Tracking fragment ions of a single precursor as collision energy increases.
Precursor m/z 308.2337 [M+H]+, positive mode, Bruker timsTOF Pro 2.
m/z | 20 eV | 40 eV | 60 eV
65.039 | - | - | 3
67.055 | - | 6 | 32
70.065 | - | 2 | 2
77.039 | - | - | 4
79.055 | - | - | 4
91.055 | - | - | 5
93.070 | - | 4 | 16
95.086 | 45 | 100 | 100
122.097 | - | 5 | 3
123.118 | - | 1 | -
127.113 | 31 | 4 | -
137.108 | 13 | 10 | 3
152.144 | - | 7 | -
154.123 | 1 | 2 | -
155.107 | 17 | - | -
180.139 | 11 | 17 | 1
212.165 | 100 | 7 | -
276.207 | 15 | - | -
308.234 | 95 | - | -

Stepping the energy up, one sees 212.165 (C12H22NO2+) lose its lead to 95.086 (C7H11+).
{"fragments": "276.207 C16H26N3O+; 212.165 C12H22NO2+; 180.139 C11H18NO+; 155.107 C9H15O2+; 137.108 C8H13N2+; 127.113 C8H15O+; 95.086 C7H11+; 93.070 C7H9+", "formula": "C17H29N3O2", "smiles": "COCCC1(C(=O)NC(C)Cn2nc(C)cc2C)CCCC1"}
